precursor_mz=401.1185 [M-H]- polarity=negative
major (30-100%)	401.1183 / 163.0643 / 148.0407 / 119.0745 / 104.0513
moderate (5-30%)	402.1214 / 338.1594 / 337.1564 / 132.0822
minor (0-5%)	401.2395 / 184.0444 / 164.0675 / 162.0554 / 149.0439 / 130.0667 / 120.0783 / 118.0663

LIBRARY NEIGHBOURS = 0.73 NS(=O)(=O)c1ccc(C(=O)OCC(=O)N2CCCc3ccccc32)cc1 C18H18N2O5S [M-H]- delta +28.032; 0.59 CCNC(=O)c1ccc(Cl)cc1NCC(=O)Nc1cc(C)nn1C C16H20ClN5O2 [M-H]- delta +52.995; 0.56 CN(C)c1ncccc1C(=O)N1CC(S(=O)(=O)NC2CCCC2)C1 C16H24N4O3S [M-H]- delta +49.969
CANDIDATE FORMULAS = C20H22N2O5S (+2.1 ppm), C16H21F2N4O4P (-2.7 ppm), C12H27ClN6O3S2 (-4.2 ppm), C10H24Cl2N10OS (+6.3 ppm), C15H25ClF6OS (+9.7 ppm); 176 CHNOPSFCl formulas within 10 ppm
FORMULA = C20H22N2O5S
FRAGMENTS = 148.0407 C8H6NO2-, 119.0745 C8H9N-, 104.0513 C7H6N-
GROUPS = ester, amide, sulfonamide, benzene ring
SMILES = CCNS(=O)(=O)c1ccc(C(=O)OCC(=O)N2CCCc3ccccc32)cc1
INSTRUMENT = Bruker timsTOF Pro 2
COLLISION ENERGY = stepped 20/40/60 eV
CCS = 192.1
